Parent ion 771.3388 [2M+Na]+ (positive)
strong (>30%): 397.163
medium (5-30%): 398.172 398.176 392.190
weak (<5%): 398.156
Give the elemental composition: C22H22N4O2
MS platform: Bruker timsTOF Pro 2
Energy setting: 40 eV
Collision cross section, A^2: 265.4
